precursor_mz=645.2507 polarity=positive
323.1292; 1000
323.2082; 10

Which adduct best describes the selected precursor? [2M+H]+. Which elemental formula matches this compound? C13H18N6O2S. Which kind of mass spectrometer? Bruker timsTOF Pro 2. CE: 20 eV. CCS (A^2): 230.3.
